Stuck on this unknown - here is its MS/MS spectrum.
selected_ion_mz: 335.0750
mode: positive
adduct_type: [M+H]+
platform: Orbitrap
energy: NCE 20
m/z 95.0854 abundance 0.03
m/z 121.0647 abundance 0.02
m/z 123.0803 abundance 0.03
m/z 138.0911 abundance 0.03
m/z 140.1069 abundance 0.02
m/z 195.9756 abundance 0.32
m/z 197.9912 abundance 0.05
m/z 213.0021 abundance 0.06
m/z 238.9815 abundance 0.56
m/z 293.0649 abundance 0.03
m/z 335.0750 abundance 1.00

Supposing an [M+H]+ ion, M works out to 335.0750 - 1.0073 = 334.0677 Da.
Elemental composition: C16H19BrN2O, -1.1 ppm, RDBE 8.
Can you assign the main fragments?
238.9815 C9H8BrN2O+, loss of C7H12
213.0021 C8H10BrN2+, loss of C8H10O
197.9912 C8H9BrN+, loss of C8H11NO
195.9756 C8H7BrN+, loss of C8H13NO
123.0803 C8H11O+, loss of C8H9BrN2
Which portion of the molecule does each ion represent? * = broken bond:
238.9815 *C(=O)NN=C(C)c1ccc(Br)cc1
213.0021 *NN=C(C)c1ccc(Br)cc1
197.9912 *N=C(C)c1ccc(Br)cc1
195.9756 *N=C(C)c1ccc(Br)cc1
Our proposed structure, CC(=NNC(=O)C1C2CCCCC21)c1ccc(Br)cc1, matches the formula C16H19BrN2O.
